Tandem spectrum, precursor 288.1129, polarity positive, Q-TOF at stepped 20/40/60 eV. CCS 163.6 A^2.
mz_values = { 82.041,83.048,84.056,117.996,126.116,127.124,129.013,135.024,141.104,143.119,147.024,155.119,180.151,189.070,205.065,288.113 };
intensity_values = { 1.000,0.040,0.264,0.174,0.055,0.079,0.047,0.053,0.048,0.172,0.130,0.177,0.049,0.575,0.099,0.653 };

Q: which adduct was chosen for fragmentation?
[M+H]+
Best-fit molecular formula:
C10H17N5O3S
Annotation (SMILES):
S(=O)(=O)(NC1CCN(C(C)C)C1=O)c1cnnn1C
